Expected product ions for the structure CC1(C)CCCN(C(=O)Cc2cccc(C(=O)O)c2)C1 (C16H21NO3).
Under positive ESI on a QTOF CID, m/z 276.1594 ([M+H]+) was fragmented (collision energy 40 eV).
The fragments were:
258.1498(96); 230.1542(19); 135.0448(66); 119.0502(74); 114.1279(14); 112.1130(100); 91.0557(17)
